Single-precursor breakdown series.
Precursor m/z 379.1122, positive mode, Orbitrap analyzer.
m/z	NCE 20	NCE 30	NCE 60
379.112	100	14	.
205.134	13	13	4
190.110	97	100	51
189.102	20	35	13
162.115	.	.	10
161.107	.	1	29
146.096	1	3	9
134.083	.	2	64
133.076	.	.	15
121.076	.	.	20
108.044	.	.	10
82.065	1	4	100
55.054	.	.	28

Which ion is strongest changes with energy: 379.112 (C18H20FN2O4S+) at the low end, 82.065 (C5H8N+) at the high end.
- Which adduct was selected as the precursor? [M+H]+
- Molecular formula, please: C18H19FN2O4S
- Please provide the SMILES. COc1ccc(F)cc1S(=O)(=O)Nc1ccc(N2CCCCC2=O)cc1
